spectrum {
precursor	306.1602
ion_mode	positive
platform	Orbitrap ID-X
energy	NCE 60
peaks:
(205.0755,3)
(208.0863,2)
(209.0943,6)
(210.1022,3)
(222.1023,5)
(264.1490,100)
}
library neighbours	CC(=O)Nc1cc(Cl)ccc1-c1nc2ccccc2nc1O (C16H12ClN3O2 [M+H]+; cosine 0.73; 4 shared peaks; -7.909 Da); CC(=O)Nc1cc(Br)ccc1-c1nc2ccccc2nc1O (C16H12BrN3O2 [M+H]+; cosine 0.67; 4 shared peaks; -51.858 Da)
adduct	[M+H]+
formula	C19H19N3O
fragments	264.1490 C17H18N3+; 222.1023 C14H12N3+; 209.0943 C13H11N3+
smiles	CC(=O)Nc1nc2c(c(-c3ccccc3)c1C#N)CCCCC2
